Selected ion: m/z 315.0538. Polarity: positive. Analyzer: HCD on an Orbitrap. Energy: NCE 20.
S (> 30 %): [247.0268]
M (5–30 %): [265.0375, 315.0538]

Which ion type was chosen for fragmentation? [M+H]+
Deduce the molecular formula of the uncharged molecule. C16H11ClN2O3
Sum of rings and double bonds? 12
Structure, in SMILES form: O=C(c1ccco1)c1cn(-c2ccc(Cl)cc2)nc1C(C)=O
